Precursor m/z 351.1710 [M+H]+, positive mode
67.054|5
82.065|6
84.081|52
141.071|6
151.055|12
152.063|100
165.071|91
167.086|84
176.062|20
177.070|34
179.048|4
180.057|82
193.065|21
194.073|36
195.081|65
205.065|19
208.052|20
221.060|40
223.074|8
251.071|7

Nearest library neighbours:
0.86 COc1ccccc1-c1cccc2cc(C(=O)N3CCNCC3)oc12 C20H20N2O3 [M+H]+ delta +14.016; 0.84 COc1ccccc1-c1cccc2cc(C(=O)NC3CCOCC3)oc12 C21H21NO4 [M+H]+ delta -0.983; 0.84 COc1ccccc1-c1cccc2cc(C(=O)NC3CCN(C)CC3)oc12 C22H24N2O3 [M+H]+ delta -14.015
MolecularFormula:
C21H22N2O3
Which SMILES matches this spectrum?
COc1ccccc1-c1cccc2cc(C(=O)NC3CCNCC3)oc12
Instrument:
Bruker timsTOF Pro 2
Collision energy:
60 eV
CCS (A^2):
191.8
